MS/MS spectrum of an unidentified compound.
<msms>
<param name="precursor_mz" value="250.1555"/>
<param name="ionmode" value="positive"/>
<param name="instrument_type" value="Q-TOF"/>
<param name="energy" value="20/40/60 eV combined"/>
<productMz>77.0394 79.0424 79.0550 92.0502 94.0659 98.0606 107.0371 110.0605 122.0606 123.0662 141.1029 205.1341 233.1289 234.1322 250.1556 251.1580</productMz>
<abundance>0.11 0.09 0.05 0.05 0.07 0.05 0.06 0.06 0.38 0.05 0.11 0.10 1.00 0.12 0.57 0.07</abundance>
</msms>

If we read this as [M+H]+, the neutral should be 250.1555 - 1.0073 = 249.1482 Da.
There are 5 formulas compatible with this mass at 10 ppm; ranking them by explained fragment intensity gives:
C13H19N3O2 +2.0 ppm, 90%
C8H20ClN7 +5.4 ppm, 61%
C10H20FN3O3 -2.6 ppm, 7%
C11H24NO3P -4.6 ppm, 2%
Result: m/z 205.1341 explained (C12H17N2O+, C13H19N3O2); not explained (C8H20ClN7).
Preferred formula C13H19N3O2 -- +2.0 ppm, RDBE 6, strongest fragment support.
The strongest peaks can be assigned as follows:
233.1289 C13H17N2O2+, loss of ammonia (H3N)
205.1341 C12H17N2O+, loss of formamide (or NH3 + CO) (CH3NO)
141.1029 C7H13N2O+, loss of C6H7NO
122.0606 C7H8NO+, loss of C6H12N2O
110.0605 C6H8NO+, loss of C7H12N2O
107.0371 C6H5NO+, loss of C7H15N2O
94.0659 C6H8N+, loss of C7H12N2O2
79.0424 C5H5N+, loss of C8H15N2O2
77.0394 C6H5+, loss of C7H15N3O2
All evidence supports C13H19N3O2 with the connectivity C1CN(Cc2cccc(OC)n2)CCC1C(N)=O.
